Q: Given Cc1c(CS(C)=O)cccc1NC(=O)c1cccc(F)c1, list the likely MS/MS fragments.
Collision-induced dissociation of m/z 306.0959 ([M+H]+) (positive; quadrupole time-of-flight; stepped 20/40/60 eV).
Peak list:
large (over 30%): 95.0296 [C6H4F+] 123.0247 [C7H4FO+] 242.0982 [C15H13FNO+] | medium (5 to 30%): 75.0229 [C6H3+] 146.0601 [C9H8NO+] | small (up to 5%): 74.0156 [C6H2+] 121.0651 128.0501 224.0880 [C15H11FN+]
CCS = 166.9
